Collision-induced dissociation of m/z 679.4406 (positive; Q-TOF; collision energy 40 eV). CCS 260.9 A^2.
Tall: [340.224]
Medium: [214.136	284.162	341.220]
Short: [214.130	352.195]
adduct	[2M+H]+
neutral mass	339.2171
precursor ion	C36H51N14+
fragments	340.224 C18H26N7+, 284.162 C14H18N7+, 214.136 C13H16N3+
formula	C18H25N7
rdbe	10
groups	benzene ring; pyrazole
smiles	Cc1ccc(C)c(-n2ncc(NCc3nnnn3C(C)(C)C)c2C)c1
